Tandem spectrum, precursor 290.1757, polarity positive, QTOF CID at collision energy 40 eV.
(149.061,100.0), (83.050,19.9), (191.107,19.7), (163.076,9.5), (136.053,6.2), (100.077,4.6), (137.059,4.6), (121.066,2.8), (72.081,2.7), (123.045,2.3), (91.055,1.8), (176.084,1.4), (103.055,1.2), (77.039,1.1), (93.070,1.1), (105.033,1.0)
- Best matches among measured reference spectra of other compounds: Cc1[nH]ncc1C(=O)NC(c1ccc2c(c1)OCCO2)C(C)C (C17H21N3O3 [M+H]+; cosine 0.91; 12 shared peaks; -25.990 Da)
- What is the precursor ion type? [M+H]+
- So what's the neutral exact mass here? 289.1678
- What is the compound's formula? C17H23NO3
- Total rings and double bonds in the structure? 7
- What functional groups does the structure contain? amide, benzene ring
- Structure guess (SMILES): CC1CC1C(=O)NCC(C)(C)c1ccc2c(c1)OCCO2
- Give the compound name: N-[2-(2,3-dihydro-1,4-benzodioxin-6-yl)-2-methylpropyl]-2-methylcyclopropane-1-carboxamide
